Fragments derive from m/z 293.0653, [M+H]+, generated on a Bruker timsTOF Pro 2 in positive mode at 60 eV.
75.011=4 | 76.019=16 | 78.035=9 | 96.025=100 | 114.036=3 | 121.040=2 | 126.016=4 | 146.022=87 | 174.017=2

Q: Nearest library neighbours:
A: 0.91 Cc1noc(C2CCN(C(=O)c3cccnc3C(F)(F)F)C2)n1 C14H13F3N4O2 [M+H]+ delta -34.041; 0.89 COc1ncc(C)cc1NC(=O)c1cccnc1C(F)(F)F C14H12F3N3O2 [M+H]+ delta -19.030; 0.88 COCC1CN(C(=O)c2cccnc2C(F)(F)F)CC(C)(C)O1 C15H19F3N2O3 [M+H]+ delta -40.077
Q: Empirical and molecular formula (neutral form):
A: C13H7F3N4O
Q: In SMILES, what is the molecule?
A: FC(F)(F)c1ncccc1-c1nc(-c2ccccn2)no1
